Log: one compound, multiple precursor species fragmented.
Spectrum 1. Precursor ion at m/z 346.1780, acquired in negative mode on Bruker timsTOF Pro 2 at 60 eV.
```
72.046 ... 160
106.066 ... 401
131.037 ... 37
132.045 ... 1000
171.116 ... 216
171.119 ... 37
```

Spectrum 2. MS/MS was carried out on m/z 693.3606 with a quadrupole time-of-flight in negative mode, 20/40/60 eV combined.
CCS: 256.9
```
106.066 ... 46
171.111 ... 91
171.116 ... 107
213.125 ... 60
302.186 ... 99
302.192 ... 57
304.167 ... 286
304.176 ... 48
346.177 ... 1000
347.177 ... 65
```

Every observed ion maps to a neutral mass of 347.1853 from 346.1780 as [M-H]-, 347.1839 from 693.3606 as [2M-H]-.
formula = C18H25N3O4
fragments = from the [M-H]- precursor, 171.116 C8H15N2O2-, 132.045 C8H6NO-, 106.066 C7H8N-, 72.046 C3H6NO-
smiles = CC(=O)N(CC(=O)O)C1CCCN(C(=O)Cc2ccc(C)nc2)CC1
